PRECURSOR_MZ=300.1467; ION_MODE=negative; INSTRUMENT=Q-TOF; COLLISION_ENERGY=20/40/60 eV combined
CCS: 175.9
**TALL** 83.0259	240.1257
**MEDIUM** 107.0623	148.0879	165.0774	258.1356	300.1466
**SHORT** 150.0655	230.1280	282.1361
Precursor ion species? [M-H]-. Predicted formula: C15H19N5O2. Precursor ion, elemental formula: C15H18N5O2-. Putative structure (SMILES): Cc1nc(C2(NC(=O)c3cc(C4CC4)[nH]n3)CCCC2)no1.
